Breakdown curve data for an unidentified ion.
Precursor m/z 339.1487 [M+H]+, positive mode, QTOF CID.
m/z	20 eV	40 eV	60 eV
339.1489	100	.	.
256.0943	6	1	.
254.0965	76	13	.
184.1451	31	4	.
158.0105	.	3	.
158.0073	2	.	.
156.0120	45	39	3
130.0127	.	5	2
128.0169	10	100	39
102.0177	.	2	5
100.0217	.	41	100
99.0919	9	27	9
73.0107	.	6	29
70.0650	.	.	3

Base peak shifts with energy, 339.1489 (C15H23N4O3S+) first, then 100.0217 (C4H6NS+) at the top of the ramp.
Q: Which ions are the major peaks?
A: 254.0965 C11H16N3O2S+; 184.1451 C9H18N3O+; 156.0120 C6H6NO2S+; 128.0169 C5H6NOS+; 100.0217 C4H6NS+; 99.0919 C5H11N2+
Q: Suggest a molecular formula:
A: C15H22N4O3S
Q: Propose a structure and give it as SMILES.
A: Cc1csc(=O)n1CC(=O)N1CCN(CC(=O)NC2CC2)CC1
